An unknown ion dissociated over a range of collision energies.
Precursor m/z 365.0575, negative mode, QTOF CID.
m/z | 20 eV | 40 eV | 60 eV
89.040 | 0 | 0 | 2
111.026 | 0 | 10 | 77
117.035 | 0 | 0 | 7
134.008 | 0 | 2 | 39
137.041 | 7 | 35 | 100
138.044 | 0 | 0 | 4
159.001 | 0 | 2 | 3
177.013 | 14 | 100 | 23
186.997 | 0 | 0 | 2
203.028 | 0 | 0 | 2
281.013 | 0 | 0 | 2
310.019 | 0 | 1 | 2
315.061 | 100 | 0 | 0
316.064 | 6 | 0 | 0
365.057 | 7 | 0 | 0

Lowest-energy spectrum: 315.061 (C16H12FN2O2S-) on top. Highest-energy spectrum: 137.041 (C8H6FO-) on top.
ADDUCT	[M-H]-
FORMULA	C17H13F3N2O2S
SMILES	CC(NC(=O)c1ccc2ncsc2c1)c1ccc(F)cc1OC(F)F
